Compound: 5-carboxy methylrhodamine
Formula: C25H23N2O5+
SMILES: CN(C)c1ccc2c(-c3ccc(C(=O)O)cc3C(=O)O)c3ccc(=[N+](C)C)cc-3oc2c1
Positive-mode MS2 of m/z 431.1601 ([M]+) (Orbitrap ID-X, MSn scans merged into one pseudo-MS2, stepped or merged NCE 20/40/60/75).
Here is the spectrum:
431.161 = 100 [C25H23N2O5+], 415.130 = 65 [C24H19N2O5+], 399.098 = 9,
371.139 = 9 [C23H19N2O3+], 387.110 = 7 [C23H17NO5+], 355.108 = 7 [C22H15N2O3+],
326.081 = 5 [C21H12NO3+], 282.092 = 4, 255.080 = 3,
388.118 = 3 [C23H18NO5+], 370.071 = 2 [C22H12NO5+], 299.070 = 2
